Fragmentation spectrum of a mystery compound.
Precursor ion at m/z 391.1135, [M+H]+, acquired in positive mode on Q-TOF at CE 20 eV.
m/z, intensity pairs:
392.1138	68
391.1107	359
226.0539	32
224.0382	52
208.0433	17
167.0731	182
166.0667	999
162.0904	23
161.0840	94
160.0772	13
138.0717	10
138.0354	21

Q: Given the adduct [M+H]+, what is the neutral mass? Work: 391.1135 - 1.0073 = 390.1062 Da.
Elemental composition C19H19FN2O4S (+3.2 ppm, RDBE 11), picked from 170 formulas within 10 ppm.
MS2 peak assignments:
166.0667 C9H9FNO+, loss of C10H11NO3S
161.0840 C10H11NO+, loss of C9H9FNO3S
Pieces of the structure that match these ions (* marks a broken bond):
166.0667 *N1CC(C)Oc2cc(F)ccc21
161.0840 *c1ccc2c(c1)CCN2C(C)=O
Record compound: 1-{5-[(7-fluoro-2-methyl-3,4-dihydro-2H-1,4-benzoxazin-4-yl)sulfonyl]-2,3-dihydro-1H-indol-1-yl}ethan-1-one [C19H19FN2O4S] CC(=O)N1CCc2cc(S(=O)(=O)N3CC(C)Oc4cc(F)ccc43)ccc21
Stereo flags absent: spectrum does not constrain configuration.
